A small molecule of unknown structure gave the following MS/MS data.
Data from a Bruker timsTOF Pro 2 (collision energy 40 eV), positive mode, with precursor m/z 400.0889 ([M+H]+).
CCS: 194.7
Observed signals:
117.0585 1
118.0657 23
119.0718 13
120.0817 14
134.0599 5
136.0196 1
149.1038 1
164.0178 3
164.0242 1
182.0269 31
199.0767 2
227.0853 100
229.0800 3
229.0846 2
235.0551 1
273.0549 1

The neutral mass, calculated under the [M+H]+ assumption, is 400.0889 - 1.0073 = 399.0816 Da.
Accurate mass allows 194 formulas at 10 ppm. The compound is C17H19ClFN3O3S (-0.9 ppm, 9 rings plus double bonds).
Assigned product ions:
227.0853 C10H15N2O2S+, loss of C7H5ClFNO
182.0269 C8H8NO2S+, loss of C9H12ClFN2O
134.0599 C8H8NO+, loss of C9H12ClFN2O2S
118.0657 C8H8N+, loss of C9H12ClFN2O3S
Which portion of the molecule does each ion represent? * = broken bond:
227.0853 *CNc1ccc(C)c(S(=O)(=O)N(C)C)c1
118.0657 *CNc1ccc(C)c(*)c1
Best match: Cc1ccc(NCC(=O)Nc2ccc(Cl)cc2F)cc1S(=O)(=O)N(C)C [C17H19ClFN3O3S]
